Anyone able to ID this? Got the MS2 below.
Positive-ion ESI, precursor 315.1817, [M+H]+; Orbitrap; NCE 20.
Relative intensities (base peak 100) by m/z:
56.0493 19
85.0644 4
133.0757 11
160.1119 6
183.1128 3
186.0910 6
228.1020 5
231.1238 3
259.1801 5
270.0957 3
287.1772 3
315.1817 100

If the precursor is [M+H]+, then M = 315.1817 - 1.0073 = 314.1744 Da.
The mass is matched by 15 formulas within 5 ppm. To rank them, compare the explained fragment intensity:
C17H22N4O2 +0.5 ppm, 91%
C12H23ClN8 +3.2 ppm, 77%
C8H24FN8O2P +0.1 ppm, 75%
C14H23FN4O3 -3.2 ppm, 68%
Checked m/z 85.0644 again - fits C5H9O+ under C17H22N4O2, nothing fits under C12H23ClN8.
With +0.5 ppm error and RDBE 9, C17H22N4O2 fits the fragments better than the alternatives.
Reading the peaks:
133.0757 C8H9N2+, loss of C9H14N2O2
85.0644 C5H9O+, loss of C12H14N4O
56.0493 C3H6N+, loss of C14H17N3O2
Taken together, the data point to n1c(C)n(C2CN(C(=O)NCC3CCCO3)C2)c2ccccc12 (C17H22N4O2).
